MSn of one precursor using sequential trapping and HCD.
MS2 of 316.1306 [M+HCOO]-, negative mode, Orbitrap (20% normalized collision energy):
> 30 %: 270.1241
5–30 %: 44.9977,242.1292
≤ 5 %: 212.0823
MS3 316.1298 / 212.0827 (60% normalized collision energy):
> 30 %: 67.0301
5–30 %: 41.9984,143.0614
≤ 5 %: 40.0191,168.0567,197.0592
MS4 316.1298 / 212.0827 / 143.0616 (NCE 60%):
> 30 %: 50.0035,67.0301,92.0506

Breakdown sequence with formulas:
C16H18N3O4-, minus C4H8O3 gives C12H10N3O-, minus C3H3NO gives C9H7N2-
formula: C15H17N3O2
smiles: CC(NC(=O)C1(O)CC1)c1ccc(-n2ccnc2)cc1
